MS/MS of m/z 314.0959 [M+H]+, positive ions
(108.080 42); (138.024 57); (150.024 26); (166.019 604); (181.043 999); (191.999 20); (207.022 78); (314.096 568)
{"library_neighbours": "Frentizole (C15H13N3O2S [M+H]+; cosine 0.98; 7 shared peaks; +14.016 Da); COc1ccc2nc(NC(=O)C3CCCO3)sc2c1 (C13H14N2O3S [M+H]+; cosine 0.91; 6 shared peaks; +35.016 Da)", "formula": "C16H15N3O2S", "fragments": "207.022 C9H7N2O2S+, 181.043 C8H9N2OS+, 166.019 C7H6N2OS+, 138.024 C6H6N2S+, 108.080 C7H10N+", "smiles": "COc1ccc2nc(NC(=O)Nc3cccc(C)c3)sc2c1", "instrument": "Orbitrap ID-X", "collision_energy": "merged NCE 15/20/30/60"}
